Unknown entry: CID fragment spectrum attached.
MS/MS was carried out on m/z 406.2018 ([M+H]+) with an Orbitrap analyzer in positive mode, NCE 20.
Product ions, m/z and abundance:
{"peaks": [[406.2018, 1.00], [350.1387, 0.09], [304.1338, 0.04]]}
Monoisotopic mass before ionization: 405.1940. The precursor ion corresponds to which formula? C25H28NO4+. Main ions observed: 350.1387 C21H20NO4+, 304.1338 C20H18NO2+. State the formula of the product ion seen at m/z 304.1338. C20H18NO2+. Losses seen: C4H8 (butene) to 350.1387. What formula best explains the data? C25H27NO4. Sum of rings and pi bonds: 13. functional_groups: carboxylic acid; benzene ring; pyridine. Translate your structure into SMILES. Cc1nc2ccccc2c(-c2ccc3c(c2)CCCO3)c1C(OC(C)(C)C)C(=O)O.
